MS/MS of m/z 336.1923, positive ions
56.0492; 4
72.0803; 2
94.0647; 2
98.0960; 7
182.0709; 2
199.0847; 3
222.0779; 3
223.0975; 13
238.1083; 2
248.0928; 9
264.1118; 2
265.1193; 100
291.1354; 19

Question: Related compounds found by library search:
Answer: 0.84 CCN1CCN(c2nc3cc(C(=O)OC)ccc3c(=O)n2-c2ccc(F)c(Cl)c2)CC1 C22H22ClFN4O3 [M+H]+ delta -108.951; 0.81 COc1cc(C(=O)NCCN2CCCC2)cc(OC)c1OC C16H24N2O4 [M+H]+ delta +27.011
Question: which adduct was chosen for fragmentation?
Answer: [M+H]+
Question: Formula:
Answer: C18H21N7
Question: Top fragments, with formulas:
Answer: 291.1354 C16H15N6+; 265.1193 C14H13N6+; 248.0928 C14H10N5+; 222.0779 C12H8N5+; 98.0960 C6H12N+; 56.0492 C3H6N+
Question: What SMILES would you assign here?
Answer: CCN1CCN(c2nc(Nc3ccccc3)c3nccnc3n2)CC1
Question: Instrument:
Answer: Orbitrap ID-X
Question: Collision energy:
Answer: 60% (normalized)
